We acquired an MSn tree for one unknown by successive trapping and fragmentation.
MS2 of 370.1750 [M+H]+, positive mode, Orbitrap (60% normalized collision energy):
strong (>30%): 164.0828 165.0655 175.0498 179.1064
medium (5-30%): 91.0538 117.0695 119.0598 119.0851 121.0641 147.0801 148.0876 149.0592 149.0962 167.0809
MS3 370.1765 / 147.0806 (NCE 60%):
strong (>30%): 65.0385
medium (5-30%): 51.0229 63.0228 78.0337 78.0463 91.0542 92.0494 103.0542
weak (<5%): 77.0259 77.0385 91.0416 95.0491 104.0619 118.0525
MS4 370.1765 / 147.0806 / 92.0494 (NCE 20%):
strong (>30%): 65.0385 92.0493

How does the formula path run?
C20H24N3O4+, minus C10H13N3O3 gives C10H11O+
Q: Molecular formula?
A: C20H23N3O4
Q: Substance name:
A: N-[1-(4,5-dimethoxy-2-methylphenyl)ethyl]-3-methyl-2-oxo-2,3-dihydro-1H-1,3-benzodiazole-5-carboxamide
Q: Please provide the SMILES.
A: c1(OC)cc(C(C)NC(=O)c2ccc3[nH]c(=O)n(C)c3c2)c(C)cc1OC
